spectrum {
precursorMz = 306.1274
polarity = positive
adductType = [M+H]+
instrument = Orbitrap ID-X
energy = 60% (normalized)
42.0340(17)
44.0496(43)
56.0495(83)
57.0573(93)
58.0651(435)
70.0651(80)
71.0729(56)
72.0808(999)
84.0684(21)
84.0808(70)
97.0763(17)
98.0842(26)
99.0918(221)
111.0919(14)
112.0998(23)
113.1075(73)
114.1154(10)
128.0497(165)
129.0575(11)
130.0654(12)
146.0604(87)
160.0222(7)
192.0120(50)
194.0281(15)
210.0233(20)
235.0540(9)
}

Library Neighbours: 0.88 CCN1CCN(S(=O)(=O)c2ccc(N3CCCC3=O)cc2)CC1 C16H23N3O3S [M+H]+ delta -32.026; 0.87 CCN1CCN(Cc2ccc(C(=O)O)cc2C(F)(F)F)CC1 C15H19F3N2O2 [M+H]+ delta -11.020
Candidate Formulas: C15H19N3O2S (+1.1 ppm), C8H19N9S2 (-1.2 ppm), C10H22F3N3S2 (-2.0 ppm), C10H20ClN7S (+3.9 ppm); 21 CHNOPSFCl formulas within 5 ppm
Formula: C15H19N3O2S
Groups: tertiary amine, sulfonamide, benzene ring, pyridine, piperazine
Smiles: CCN1CCN(S(=O)(=O)c2cccc3cccnc23)CC1
